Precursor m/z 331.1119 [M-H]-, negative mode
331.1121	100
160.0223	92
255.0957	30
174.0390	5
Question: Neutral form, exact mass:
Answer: 332.1195
Question: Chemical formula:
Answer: C17H20N2O3S
Question: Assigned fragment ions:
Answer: 255.0957 C15H15N2S-; 174.0390 C10H8NS-; 160.0223 C9H6NS-
Question: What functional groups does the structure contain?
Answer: carboxylic acid; methoxy; tertiary amine; benzene ring; pyrrolidine; thiazole
Question: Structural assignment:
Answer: COCC1(C(=O)O)CCN(Cc2ncc(-c3ccccc3)s2)C1
Question: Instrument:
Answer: Bruker timsTOF Pro 2
Question: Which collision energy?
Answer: 20 eV
Question: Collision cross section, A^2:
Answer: 254.7
